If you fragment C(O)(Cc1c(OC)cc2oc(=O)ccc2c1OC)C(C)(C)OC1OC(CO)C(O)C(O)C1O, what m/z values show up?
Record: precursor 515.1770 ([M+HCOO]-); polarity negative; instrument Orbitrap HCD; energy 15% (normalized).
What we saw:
515.1736: 0.05
437.1428: 0.49 [C21H25O10-]
275.0912: 0.06 [C15H15O5-]
257.0803: 0.56 [C15H13O4-]
257.0445: 1.00
179.0558: 0.13 [C6H11O6-]
161.0455: 0.10 [C6H9O5-]
89.0243: 0.05 [C3H5O3-]
